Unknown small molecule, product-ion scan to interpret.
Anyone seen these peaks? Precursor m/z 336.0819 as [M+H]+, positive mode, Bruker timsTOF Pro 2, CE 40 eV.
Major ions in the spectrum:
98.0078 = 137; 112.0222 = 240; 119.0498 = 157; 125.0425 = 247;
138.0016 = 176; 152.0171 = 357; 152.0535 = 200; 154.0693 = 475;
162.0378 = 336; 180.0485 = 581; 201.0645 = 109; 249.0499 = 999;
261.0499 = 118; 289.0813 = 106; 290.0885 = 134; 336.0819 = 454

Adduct [M+H]+ -> M = 336.0819 - 1.0073 = 335.0746 Da
89 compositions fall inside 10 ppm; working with C15H14FN3O3S (+1.9 ppm; RDBE 10).
With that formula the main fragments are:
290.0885 C15H15FN2OS+, loss of a nitro radical (NO2)
289.0813 C15H14FN2OS+, loss of HNO2
261.0499 C13H10FN2OS+, loss of C2H5NO2
249.0499 C12H10FN2OS+, loss of C3H5NO2
Candidate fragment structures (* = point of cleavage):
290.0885 *c1ccc(F)c(NC(=O)c2scnc2C2CCCC2)c1
289.0813 *c1ccc(F)c(NC(=O)c2scnc2C2CCCC2)c1
The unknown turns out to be 4-cyclopentyl-N-(2-fluoro-5-nitrophenyl)-1,3-thiazole-5-carboxamide; its formula is C15H14FN3O3S and its SMILES is c1c([N+](=O)[O-])ccc(F)c1NC(=O)c1scnc1C1CCCC1.
